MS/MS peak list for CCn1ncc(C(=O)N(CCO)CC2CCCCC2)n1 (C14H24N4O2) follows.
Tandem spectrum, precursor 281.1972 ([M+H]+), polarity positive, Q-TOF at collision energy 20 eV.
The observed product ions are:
97.102/4 (C7H13+);124.051/14 (C5H6N3O+);140.144/31 (C9H18N+);167.093/22 (C7H11N4O+);168.078/8 (C7H10N3O2+);185.104/61 (C7H13N4O2+);263.187/14 (C14H23N4O+);281.198/100 (C14H25N4O2+)
CCS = 167.8
